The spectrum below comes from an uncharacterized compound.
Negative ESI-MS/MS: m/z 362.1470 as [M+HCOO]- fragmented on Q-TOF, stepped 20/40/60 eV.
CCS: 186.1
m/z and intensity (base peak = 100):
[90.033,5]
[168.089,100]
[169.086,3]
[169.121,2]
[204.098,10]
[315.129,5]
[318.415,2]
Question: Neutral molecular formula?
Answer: C15H19N5O3
Question: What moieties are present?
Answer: urea; benzene ring
Question: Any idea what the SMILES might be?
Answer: CC(NC(=O)NCCc1ccc2c(c1)OCO2)c1nncn1C
